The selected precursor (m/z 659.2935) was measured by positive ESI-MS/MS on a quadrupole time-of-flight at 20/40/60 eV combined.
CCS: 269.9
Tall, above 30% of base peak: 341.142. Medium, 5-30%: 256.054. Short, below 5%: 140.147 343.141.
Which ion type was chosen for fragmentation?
[2M+Na]+
Best-fit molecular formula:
C16H22N4OS
Degrees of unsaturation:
8
Functional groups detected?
amide; tertiary amine; pyridine; piperidine; thiazole
Resolved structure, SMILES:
CC(C)(CNC(=O)c1nc2cccnc2s1)N1CCCCC1
